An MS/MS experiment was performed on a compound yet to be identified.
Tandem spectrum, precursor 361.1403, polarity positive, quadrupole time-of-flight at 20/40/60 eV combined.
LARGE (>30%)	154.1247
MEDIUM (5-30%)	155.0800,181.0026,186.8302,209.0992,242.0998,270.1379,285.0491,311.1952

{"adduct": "[M+H]+", "formula": "C16H22F2N2O3S", "smiles": "Cc1cc(F)c(S(=O)(=O)NC2CCCC(C(=O)N(C)C)C2)cc1F"}
